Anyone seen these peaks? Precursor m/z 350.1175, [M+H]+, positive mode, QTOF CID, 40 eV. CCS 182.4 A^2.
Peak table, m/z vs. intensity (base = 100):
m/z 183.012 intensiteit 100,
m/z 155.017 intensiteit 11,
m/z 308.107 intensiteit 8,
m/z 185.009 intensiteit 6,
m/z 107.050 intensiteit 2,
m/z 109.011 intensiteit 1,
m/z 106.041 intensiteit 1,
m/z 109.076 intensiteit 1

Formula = C16H19N3O4S
Rdbe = 9
Groups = amide, sulfone, benzene ring, piperidine
Smiles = Cc1nc(C2CCCN(C(=O)c3cccc(S(C)(=O)=O)c3)C2)no1
